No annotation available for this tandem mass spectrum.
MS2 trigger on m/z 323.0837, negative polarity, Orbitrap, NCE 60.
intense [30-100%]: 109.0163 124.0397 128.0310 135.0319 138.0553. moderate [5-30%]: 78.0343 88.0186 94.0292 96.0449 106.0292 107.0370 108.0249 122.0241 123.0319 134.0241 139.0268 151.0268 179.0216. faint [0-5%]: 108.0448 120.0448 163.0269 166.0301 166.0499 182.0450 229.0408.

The [M-H]- assignment implies a neutral mass of 323.0837 + 1.0073 = 324.0910 Da.
With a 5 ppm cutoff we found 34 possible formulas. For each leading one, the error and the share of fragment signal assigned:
C9H15F2N6O3P -0.5 ppm, 98%
C10H15ClF2N6O2 -1.0 ppm, 97%
C8H11F3N8O3 +1.1 ppm, 98%
C15H14F2N2O4 -3.7 ppm, 100%
Explained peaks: C15H14F2N2O4 ties C8H11F3N8O3. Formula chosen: C15H14F2N2O4 (-3.7 ppm, RDBE 9).
MS2 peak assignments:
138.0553 C7H8NO2-, loss of C8H5F2NO2
135.0319 C7H5NO2-, loss of C8H8F2NO2
134.0241 C7H4NO2-, loss of C8H9F2NO2
128.0310 C6H4F2N-, loss of C9H9NO4
124.0397 C6H6NO2-, loss of C9H7F2NO2
123.0319 C6H5NO2-, loss of C9H8F2NO2
122.0241 C6H4NO2-, loss of C9H9F2NO2
109.0163 C5H3NO2-, loss of C10H10F2NO2
96.0449 C5H6NO-, loss of C10H7F2NO3
Substructures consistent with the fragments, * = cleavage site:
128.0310 *Nc1ccc(F)cc1F
Verdict: COc1cn(CC(=O)Nc2ccc(F)cc2F)c(CO)cc1=O (formula C15H14F2N2O4).
